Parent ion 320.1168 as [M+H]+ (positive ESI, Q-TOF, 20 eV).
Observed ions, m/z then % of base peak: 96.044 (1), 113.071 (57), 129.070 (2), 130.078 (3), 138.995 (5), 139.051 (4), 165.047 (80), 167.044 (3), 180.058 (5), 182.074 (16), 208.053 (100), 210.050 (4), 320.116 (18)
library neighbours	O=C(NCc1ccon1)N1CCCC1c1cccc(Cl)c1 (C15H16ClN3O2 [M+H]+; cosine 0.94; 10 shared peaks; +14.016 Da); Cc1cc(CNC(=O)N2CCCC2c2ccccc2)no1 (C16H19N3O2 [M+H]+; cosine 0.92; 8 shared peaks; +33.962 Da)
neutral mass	319.1088
candidate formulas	C16H18ClN3O2 (+2.4 ppm), C9H12F3N9O (-6.8 ppm), C19H14FN3O (-8.0 ppm), C11H16ClF2N7 (-8.9 ppm); 54 CHNOPSFCl formulas within 10 ppm
formula	C16H18ClN3O2
smiles	Cc1cc(CNC(=O)N2CCCC2c2cccc(Cl)c2)no1
